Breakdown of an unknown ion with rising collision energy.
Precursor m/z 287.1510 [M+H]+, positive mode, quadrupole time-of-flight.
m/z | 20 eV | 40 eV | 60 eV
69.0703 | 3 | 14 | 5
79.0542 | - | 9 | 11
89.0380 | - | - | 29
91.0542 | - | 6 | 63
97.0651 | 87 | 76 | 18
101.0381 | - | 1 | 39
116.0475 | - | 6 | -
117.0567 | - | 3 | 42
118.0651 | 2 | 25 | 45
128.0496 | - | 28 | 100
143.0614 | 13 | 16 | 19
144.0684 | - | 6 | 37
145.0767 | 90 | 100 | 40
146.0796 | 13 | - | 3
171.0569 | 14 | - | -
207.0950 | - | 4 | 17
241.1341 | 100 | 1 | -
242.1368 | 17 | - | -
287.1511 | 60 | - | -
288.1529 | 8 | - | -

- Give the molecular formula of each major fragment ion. 143.0614 C9H7N2+, 128.0496 C9H6N+, 118.0651 C8H8N+, 117.0567 C8H7N+, 97.0651 C6H9O+, 79.0542 C6H7+, 69.0703 C5H9+
- Anyone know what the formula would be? C15H18N4O2
- What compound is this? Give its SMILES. CC1(C)CC1C(=O)Nc1ccc(-n2cc(CO)nn2)cc1
- Best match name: (1S)-N-{4-[4-(hydroxymethyl)-1H-1,2,3-triazol-1-yl]phenyl}-2,2-dimethylcyclopropane-1-carboxamide
